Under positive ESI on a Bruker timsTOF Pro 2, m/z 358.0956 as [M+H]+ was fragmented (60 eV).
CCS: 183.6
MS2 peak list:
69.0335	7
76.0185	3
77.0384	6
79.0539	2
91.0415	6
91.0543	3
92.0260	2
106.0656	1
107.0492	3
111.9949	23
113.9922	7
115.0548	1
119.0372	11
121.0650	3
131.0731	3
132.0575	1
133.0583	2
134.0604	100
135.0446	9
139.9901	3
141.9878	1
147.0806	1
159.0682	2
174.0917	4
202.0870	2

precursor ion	C18H17ClN3O3+
diagnostic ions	77.0384 = phenyl
formula	C18H16ClN3O3
smiles	COc1ccc(-c2nc(CCNC(=O)c3ccc(Cl)cn3)co2)cc1
